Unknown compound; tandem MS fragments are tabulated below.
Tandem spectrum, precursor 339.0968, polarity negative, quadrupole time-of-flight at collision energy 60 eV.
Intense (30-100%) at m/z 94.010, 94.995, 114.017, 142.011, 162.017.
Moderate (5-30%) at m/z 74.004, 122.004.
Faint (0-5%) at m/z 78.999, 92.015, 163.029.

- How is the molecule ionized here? [M-H]-
- What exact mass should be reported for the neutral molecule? 340.1035
- Identify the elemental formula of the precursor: C16H14F3N2O3-
- Fragment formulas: 162.017 C6H3F3NO-; 142.011 C6H2F2NO-; 122.004 C6HFNO-; 74.004 C5N-
- Fragment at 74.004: C5N-
- The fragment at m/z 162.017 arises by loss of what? C10H11NO2
- From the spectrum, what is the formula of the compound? C16H15F3N2O3
- Unsaturation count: 9
- Substructures: amide; methoxy; benzene ring; pyridine; trifluoromethyl
- Deduced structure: COCc1ccc(CNC(=O)c2ccc(C(F)(F)F)c(=O)[nH]2)cc1
